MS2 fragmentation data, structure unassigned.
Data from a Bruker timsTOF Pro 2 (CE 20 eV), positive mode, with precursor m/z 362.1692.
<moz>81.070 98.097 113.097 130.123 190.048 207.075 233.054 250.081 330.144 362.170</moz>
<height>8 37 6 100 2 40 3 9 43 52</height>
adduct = [M+H]+
formula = C16H22F3N3O3
groups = methoxy; urea; pyridine; trifluoromethyl
smiles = COC1CCCCC1NC(=O)NCc1ccnc(OCC(F)(F)F)c1
